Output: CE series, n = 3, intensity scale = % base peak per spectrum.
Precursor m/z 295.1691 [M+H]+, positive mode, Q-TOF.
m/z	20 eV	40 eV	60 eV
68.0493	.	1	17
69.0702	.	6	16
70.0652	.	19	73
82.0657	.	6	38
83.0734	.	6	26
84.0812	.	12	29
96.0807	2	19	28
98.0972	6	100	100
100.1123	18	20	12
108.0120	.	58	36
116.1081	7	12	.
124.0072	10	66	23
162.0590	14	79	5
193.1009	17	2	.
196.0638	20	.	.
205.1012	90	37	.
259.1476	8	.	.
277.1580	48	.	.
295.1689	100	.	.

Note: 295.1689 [C12H27N2O4S+] is the top peak at low CE, replaced by 98.0972 [C6H12N+] once the energy is high.
{"formula": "C12H26N2O4S", "smiles": "OCC(C)(CO)CN(C)S(=O)(=O)N1CCCCCC1"}
